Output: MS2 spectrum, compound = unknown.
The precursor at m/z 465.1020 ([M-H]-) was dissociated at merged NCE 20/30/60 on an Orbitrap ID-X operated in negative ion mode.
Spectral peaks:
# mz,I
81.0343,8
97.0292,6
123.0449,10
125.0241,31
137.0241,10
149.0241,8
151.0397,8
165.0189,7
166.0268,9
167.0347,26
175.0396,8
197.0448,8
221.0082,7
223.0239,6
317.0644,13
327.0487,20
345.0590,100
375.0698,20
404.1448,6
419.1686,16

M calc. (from [M-H]-): 465.1020 + 1.0073 = 466.1093 Da
The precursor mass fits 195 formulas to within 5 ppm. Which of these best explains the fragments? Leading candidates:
C18H22N6O5S2 -0.1 ppm, 93%
C14H18F3N8O5P +0.6 ppm, 93%
C14H19FN6O11 -0.7 ppm, 93%
C21H22O12 -4.0 ppm, 93%
Candidate C21H22O12 preferred (-4.0 ppm, RDBE 11); candidates such as C18H22N6O5S2 achieve the same coverage only with more heteroatom kinds.
Fragment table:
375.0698 C18H15O9-, loss of C3H6O3
345.0590 C17H13O8-, loss of C4H8O4
327.0487 C17H11O7-, loss of C4H10O5
317.0644 C16H13O7-, loss of C5H8O5
167.0347 C8H7O4-, loss of C13H14O8
137.0241 C7H5O3-, loss of C14H16O9
125.0241 C6H5O3-, loss of C15H16O9
These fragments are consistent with Ulmoside A, C21H22O12 (O=C1c2c(cc(O)c(C3OC(CO)C(O)C(O)C3O)c2O)OC(c2ccc(O)c(O)c2)C1O).
